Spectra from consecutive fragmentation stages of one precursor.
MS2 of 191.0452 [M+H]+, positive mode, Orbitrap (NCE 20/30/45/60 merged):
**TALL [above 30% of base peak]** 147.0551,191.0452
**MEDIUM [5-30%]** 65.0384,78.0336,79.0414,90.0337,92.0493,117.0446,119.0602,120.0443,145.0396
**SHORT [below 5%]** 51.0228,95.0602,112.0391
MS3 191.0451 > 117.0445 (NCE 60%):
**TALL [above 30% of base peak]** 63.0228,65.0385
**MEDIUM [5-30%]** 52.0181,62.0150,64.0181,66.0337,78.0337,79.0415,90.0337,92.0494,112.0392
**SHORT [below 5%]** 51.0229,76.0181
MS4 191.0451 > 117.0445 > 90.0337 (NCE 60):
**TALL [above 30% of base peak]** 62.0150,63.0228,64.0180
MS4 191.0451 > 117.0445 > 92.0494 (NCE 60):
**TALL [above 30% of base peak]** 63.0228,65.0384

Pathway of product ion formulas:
C9H7N2O3+ -(C2H2O3)-> C7H5N2+ -(CHN)-> C6H4N+
Give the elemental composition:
C9H6N2O3
Any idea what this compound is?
4-HYDROXY-1,6-NAPHTHYRIDINE-3-CARBOXYLIC ACID
Structure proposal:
O=C(O)c1c[nH]c2ccncc2c1=O
